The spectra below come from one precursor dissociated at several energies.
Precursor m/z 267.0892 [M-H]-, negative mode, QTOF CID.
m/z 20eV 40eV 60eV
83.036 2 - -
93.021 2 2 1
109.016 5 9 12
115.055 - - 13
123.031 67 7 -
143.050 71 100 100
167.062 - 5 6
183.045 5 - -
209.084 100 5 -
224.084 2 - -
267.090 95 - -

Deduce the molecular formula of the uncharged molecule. C14H12N4O2
Structure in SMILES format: O=C(COc1cccc2ccccc12)Nc1nnc[nH]1
